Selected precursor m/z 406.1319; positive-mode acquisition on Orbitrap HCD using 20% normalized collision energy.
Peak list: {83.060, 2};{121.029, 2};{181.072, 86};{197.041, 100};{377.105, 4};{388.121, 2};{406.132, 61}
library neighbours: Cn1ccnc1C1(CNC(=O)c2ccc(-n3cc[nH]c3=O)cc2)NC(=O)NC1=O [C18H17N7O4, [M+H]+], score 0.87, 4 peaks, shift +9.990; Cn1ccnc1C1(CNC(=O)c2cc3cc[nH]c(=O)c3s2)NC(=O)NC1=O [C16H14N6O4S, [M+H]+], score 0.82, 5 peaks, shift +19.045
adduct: [M+H]+
formula: C18H17F2N5O4
fragments: 377.105 C17H15F2N4O4+, 197.041 C10H7F2O2+, 181.072 C7H9N4O2+
groups: amide; imide; urea; benzene ring; imidazole
smiles: Cn1ccnc1C1(CNC(=O)c2ccc(OC3CC3(F)F)cc2)NC(=O)NC1=O
